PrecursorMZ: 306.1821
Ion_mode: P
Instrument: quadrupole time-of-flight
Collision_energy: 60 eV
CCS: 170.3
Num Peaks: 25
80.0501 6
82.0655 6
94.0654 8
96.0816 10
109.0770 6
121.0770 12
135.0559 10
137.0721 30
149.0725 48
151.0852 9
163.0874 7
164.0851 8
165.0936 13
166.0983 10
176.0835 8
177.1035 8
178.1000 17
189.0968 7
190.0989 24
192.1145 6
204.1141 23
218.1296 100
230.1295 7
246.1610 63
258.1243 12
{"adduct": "[M+H]+", "neutral_mass": "305.1739", "precursor_ion": "C16H24N3O3+", "fragments": "246.1610 C14H20N3O+; 218.1296 C12H16N3O+; 204.1141 C11H14N3O+; 190.0989 C10H12N3O+; 178.1000 C9H12N3O+; 149.0725 C8H9N2O+; 137.0721 C7H9N2O+; 121.0770 C7H9N2+", "neutral_losses": "C4H8O2 (C4H8O2) to 218.1296", "formula": "C16H23N3O3", "rdbe": "7", "groups": "carboxylic acid; methoxy; aniline nitrogen; piperidine; pyrimidine", "smiles": "COc1c(C)nc(C2CC2)nc1N1CCCC(C)(C(=O)O)C1"}
